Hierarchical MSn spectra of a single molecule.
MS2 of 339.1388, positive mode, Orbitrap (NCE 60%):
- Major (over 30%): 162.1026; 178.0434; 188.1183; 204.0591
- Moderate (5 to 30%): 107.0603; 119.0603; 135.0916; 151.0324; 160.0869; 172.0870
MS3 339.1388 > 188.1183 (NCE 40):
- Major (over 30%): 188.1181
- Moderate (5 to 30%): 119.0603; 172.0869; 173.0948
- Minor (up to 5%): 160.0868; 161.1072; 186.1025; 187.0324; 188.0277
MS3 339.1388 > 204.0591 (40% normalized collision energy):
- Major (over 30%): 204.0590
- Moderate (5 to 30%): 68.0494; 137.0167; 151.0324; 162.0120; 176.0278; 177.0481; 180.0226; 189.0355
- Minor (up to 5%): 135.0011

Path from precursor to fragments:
C17H19N6S+ -(C6H5N3S)-> C11H14N3+
C17H19N6S+ -(C7H9N3)-> C10H10N3S+
1. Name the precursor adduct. [M+H]+
2. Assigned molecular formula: C17H18N6S
3. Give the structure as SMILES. c1nccc2sc(N3CCN(c4ncnc5c4CCC5)CC3)nc12
